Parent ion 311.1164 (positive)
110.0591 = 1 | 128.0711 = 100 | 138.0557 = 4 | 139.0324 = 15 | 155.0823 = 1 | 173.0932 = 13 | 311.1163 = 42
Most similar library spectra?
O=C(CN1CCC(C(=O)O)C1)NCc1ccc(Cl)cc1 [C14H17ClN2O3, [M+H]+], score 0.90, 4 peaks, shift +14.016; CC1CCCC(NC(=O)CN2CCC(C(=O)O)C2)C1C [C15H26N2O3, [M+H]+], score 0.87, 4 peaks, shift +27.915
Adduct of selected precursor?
[M+H]+
Monoisotopic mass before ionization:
310.1084
Which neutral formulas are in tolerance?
C15H19ClN2O3 (+2.3 ppm), C14H19N2O4P (+2.8 ppm), C13H15FN4O4 (+4.5 ppm), C12H19FO8 (+8.8 ppm); 45 CHNOPSFCl formulas within 10 ppm
Empirical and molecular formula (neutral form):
C15H19ClN2O3
Q: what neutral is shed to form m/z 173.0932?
C8H7Cl
Enter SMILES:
CC(NC(=O)CN1CCC(C(=O)O)C1)c1ccccc1Cl
Which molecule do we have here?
1-({[1-(2-chlorophenyl)ethyl]carbamoyl}methyl)pyrrolidine-3-carboxylic acid
Instrument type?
Bruker timsTOF Pro 2
Which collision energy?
20 eV
CCS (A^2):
175.6
